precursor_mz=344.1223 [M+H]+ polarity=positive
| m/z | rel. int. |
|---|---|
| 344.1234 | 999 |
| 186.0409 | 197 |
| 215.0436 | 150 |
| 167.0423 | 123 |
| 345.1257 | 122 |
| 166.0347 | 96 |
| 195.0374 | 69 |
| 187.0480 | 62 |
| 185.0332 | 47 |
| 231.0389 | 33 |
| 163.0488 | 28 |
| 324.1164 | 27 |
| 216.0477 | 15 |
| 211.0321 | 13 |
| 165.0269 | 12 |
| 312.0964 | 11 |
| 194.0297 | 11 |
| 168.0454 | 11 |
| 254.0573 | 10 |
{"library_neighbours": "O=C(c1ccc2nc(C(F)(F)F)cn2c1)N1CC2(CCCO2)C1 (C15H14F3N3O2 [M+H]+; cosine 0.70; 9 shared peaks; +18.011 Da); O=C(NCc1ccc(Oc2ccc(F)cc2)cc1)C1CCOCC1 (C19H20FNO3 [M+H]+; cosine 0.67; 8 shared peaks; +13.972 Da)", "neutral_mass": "343.1144", "formula": "C15H16F3N3O3", "smiles": "C1(OC)CC(CO)N(C(=O)c2ccc3nc(C(F)(F)F)cn3c2)C1", "instrument": "Bruker timsTOF Pro 2", "collision_energy": "20/40/60 eV combined", "ccs": "178.2"}
